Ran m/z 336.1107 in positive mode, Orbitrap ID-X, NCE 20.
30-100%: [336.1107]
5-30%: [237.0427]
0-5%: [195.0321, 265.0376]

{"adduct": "[M+H]+", "formula": "C16H18ClN3O3", "fragments": "265.0376 C12H10ClN2O3+, 237.0427 C11H10ClN2O2+", "name": "5-chloro-2-[2-(pyrrolidine-1-carbonyl)morpholin-4-yl]-1,3-benzoxazole", "smiles": "O=C(C1CN(c2nc3cc(Cl)ccc3o2)CCO1)N1CCCC1"}
